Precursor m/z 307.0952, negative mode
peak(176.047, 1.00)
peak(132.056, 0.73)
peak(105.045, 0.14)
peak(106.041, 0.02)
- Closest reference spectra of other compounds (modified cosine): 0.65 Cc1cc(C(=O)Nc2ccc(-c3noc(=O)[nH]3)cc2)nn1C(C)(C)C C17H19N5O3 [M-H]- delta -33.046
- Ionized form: [M-H]-
- Uncharged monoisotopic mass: 308.1022
- Formulas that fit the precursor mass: C15H12N6O2 (+1.0 ppm), C15H20N2OS2 (+2.5 ppm), C14H25ClOS2 (-3.4 ppm), C10H20F4N2S2 (+6.7 ppm), C11H18ClFN4O3 (-8.7 ppm); 55 CHNOPSFCl formulas within 10 ppm
- Composition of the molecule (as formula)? C15H12N6O2
- MS2 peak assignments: 176.047 C8H6N3O2-; 132.056 C7H6N3-
- Connectivity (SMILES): Cn1cnc2cc(C(=O)OCc3ccc4[nH]nnc4c3)cnc21
- MS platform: Bruker timsTOF Pro 2
- Which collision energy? stepped 20/40/60 eV
- CCS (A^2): 194.2
